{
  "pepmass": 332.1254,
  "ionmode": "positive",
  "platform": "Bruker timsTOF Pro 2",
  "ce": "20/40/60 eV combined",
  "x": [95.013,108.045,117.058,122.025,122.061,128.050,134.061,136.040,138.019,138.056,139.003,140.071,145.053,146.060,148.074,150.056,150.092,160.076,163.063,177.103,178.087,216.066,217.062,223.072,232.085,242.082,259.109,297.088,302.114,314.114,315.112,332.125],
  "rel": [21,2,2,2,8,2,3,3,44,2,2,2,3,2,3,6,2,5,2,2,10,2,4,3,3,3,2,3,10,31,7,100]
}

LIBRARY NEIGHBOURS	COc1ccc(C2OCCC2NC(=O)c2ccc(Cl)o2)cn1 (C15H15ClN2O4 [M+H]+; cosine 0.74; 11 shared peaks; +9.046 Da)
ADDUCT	[M+H]+
CANDIDATE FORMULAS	C10H23Cl2N5O3 (+1.0 ppm), C15H22ClNO5 (-1.6 ppm), C16H17N3O5 (+3.9 ppm); 55 CHNOPSFCl formulas within 10 ppm
FORMULA	C16H17N3O5
FRAGMENTS	314.114 C16H16N3O4+; 302.114 C15H16N3O4+; 178.087 C10H12NO2+; 160.076 C10H10NO+; 150.056 C8H8NO2+; 138.019 C6H4NO3+; 122.061 C7H8NO+; 95.013 C5H3O2+
SMILES	C1COC(c2ccc(OC)nc2)C1NC(=O)c1ccc(C(N)=O)o1
NAME	N2-[(2R,3S)-2-(6-methoxypyridin-3-yl)oxolan-3-yl]furan-2,5-dicarboxamide
